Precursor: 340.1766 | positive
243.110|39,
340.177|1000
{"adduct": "[M+H]+", "formula": "C18H21N5O2", "smiles": "Cc1cc(C)cc(N2CC(C)Cn3c2nc2c3c(=O)[nH]c(=O)n2C)c1", "instrument": "Orbitrap ID-X", "collision_energy": "NCE 20%"}
